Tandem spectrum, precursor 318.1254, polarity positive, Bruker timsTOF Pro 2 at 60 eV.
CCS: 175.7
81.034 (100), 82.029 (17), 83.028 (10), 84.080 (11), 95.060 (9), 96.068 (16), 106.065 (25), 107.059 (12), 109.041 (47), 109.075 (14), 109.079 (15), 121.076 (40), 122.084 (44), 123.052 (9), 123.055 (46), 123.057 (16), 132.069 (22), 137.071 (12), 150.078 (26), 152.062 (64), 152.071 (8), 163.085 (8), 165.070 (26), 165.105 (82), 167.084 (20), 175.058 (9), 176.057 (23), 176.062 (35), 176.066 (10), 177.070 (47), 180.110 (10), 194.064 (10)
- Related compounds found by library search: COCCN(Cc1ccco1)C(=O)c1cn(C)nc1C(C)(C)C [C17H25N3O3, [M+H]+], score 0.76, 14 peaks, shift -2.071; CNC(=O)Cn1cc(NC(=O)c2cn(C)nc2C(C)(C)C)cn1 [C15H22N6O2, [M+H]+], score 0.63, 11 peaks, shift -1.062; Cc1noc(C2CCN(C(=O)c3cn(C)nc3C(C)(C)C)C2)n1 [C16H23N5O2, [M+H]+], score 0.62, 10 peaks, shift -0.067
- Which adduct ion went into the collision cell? [M+Na]+
- Monoisotopic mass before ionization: 295.1354
- Give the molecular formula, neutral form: C14H21N3O2S
- Please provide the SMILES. COCc1csc(NC(=O)N2CCCC2C2CCC2)n1
